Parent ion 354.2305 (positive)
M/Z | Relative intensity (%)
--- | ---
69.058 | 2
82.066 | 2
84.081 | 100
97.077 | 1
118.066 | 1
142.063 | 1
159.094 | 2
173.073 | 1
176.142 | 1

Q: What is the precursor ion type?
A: [M+NH4]+
Q: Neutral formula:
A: C17H28N4OS
Q: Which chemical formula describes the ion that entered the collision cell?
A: C17H32N5OS+
Q: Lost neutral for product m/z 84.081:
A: C12H22N4OS
Q: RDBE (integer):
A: 6
Q: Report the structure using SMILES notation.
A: CC1CN(CC2CCN(c3nnc(C4CC4)s3)CC2)CC(C)O1
Q: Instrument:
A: Bruker timsTOF Pro 2
Q: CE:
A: 40 eV
Q: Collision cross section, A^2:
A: 186.8
